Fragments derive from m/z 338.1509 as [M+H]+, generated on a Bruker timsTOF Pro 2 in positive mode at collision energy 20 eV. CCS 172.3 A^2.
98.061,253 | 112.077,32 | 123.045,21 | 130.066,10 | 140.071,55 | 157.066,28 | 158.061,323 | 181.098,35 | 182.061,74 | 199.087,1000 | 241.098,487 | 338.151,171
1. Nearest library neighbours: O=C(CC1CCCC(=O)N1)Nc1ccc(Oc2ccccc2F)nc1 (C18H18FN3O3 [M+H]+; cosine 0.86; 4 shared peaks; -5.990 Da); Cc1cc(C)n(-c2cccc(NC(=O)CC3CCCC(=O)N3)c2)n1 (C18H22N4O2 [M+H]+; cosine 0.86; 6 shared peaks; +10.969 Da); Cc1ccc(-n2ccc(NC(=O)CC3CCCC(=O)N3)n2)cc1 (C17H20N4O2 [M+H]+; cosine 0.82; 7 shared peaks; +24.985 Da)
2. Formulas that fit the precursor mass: C11H21ClFN7O2 (+2.1 ppm), C19H19N3O3 (+2.9 ppm), C17H21F2N3S (+3.6 ppm), C9H20ClF4N7 (+9.3 ppm); 49 CHNOPSFCl formulas within 10 ppm
3. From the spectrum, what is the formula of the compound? C19H19N3O3
4. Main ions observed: 241.098 C14H13N2O2+; 199.087 C12H11N2O+; 181.098 C9H13N2O2+; 112.077 C6H10NO+; 98.061 C5H8NO+
5. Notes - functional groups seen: lactam, benzene ring
6. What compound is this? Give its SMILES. O=C1CCCC(Cc2nc(COc3ccc4ccccc4c3)no2)N1
